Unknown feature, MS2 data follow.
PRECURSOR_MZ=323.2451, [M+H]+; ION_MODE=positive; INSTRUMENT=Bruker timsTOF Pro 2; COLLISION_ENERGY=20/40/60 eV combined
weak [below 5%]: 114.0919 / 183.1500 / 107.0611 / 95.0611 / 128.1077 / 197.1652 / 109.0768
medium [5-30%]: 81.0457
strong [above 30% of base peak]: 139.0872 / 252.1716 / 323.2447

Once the [M+H]+ adduct is accounted for, M = 323.2451 - 1.0073 = 322.2378 Da.
There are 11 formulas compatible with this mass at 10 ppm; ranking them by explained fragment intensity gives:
C17H30N4O2 +2.9 ppm, 91%
C10H30N10S +0.8 ppm, 28%
C12H31ClN8 +5.6 ppm, 28%
C10H27FN10O +7.7 ppm, 13%
C14H31FN4O3 -0.6 ppm, 11%
Alternative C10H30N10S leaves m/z 183.1500 unexplained; C17H30N4O2 annotates it as C10H19N2O+.
Result: C17H30N4O2 explains the most MS/MS signal at +2.9 ppm, RDBE 5.
Sub-formulas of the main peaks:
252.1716 C13H22N3O2+, loss of pyrrolidine (C4H9N)
139.0872 C7H11N2O+, loss of C10H20N2O
81.0457 C4H5N2+, loss of C13H26N2O2
Give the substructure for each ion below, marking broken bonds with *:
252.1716 *CC1CC(OC)CN1Cc1cnn(CCOC)c1
139.0872 *Cc1cnn(CCOC)c1
Identified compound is 4-{[(2S,4S)-4-methoxy-2-[(pyrrolidin-1-yl)methyl]pyrrolidin-1-yl]methyl}-1-(2-methoxyethyl)-1H-pyrazole; C17H30N4O2; COCCn1cc(CN2CC(OC)CC2CN2CCCC2)cn1
